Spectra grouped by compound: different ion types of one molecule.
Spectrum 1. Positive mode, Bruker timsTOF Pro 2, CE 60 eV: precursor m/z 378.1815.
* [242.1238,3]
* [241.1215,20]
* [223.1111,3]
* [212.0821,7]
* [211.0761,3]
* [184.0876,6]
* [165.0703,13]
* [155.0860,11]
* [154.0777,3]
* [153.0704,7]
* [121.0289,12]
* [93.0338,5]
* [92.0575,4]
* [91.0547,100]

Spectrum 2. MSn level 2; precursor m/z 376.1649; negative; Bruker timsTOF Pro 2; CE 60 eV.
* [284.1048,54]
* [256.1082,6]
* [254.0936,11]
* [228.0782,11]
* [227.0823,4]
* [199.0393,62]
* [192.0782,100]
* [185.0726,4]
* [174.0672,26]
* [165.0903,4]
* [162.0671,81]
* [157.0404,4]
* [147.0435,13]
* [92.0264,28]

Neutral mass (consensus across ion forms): 377.1742 from 378.1815 as [M+H]+, 377.1722 from 376.1649 as [M-H]-
Neutral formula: C22H23N3O3. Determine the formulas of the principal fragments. from the [M-H]- precursor, 284.1048 C15H14N3O3-, 192.0782 C9H10N3O2-, 174.0672 C9H8N3O-, 162.0671 C8H8N3O-, 92.0264 C4H2N3-. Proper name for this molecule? 3-(benzyloxy)-N-[5-(oxan-4-yl)-1H-pyrazol-3-yl]benzamide. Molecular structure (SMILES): O=C(Nc1cc(C2CCOCC2)[nH]n1)c1cccc(OCc2ccccc2)c1.
